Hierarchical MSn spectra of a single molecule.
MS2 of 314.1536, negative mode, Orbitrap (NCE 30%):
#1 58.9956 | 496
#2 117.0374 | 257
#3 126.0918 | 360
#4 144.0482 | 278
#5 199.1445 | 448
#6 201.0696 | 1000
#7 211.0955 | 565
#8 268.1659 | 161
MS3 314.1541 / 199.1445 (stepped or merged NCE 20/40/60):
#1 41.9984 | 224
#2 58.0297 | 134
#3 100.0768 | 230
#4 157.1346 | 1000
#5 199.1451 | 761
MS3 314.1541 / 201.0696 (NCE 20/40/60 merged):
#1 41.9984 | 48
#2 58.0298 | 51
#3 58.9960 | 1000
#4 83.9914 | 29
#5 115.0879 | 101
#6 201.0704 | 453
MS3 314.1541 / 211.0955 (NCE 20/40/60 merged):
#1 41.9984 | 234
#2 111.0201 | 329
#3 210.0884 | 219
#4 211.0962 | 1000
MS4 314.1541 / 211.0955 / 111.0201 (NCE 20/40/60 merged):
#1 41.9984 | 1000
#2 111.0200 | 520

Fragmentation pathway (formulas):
C14H24N3O3S-, minus C4H5NOS gives C10H19N2O2-
C14H24N3O3S-, minus C6H11NO gives C8H13N2O2S-
C14H24N3O3S-, minus C5H11S gives C9H13N3O3-
- By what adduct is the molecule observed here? [M-H]-
- What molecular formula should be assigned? C14H25N3O3S
- Putative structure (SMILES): CC(=O)NCCCNC(=O)C1CSCN1C(=O)C(C)(C)C
